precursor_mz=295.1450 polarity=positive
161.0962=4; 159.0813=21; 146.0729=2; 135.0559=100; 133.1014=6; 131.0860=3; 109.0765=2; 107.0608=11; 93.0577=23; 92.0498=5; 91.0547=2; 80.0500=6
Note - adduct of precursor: [M+H]+
Computed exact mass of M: 294.1368
Possible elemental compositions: C12H24Cl2N4 (-0.3 ppm), C9H20FN6O2P (+2.7 ppm), C18H18N2O2 (+3.0 ppm); 24 CHNOPSFCl formulas within 10 ppm
MolecularFormula: C18H18N2O2
Which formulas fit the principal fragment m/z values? 161.0962 C11H13O+, 159.0813 C11H11O+, 135.0559 C7H7N2O+, 133.1014 C10H13+, 107.0608 C6H7N2+, 93.0577 C6H7N+, 92.0498 C6H6N+, 80.0500 C5H6N+
Give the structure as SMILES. Cc1cc(C)c2c(CC(=O)NCc3ccncc3)coc2c1
MS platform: Bruker timsTOF Pro 2
Collision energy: 40 eV
Collision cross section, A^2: 171.8
